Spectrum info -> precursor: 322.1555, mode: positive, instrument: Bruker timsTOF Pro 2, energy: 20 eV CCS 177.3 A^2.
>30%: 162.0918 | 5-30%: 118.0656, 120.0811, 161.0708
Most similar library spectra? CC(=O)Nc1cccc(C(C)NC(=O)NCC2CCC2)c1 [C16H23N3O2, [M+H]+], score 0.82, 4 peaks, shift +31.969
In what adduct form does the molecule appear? [M+H]+
What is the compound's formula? C19H19N3O2
Q: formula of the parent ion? C19H20N3O2+
What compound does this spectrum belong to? N-[1-(3-acetamidophenyl)ethyl]-1H-indole-2-carboxamide
Any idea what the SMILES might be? c1(C(C)NC(=O)c2cc3ccccc3[nH]2)cccc(NC(C)=O)c1
